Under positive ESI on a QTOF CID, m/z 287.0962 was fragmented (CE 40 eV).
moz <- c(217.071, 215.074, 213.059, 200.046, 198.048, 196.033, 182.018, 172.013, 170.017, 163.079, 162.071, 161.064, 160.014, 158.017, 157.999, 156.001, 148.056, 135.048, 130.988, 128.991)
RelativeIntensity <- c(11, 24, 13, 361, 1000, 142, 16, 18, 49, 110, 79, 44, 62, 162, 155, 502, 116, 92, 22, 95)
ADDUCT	[M+H]+
CANDIDATE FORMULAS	C13H16ClFN2O2 (+1.7 ppm), C11H21ClFO3P (-4.1 ppm), C14H11FN4O2 (+8.1 ppm); 38 CHNOPSFCl formulas within 10 ppm
FORMULA	C13H16ClFN2O2
SMILES	CC(O)C(=O)NC1CCN(c2ccc(Cl)c(F)c2)C1
